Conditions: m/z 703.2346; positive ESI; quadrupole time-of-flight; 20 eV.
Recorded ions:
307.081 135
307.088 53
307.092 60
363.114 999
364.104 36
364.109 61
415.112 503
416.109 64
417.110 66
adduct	[2M+Na]+
formula	C19H17FN2O3
smiles	Cc1noc(C)c1NC(=O)c1cccc(OCc2ccc(F)cc2)c1
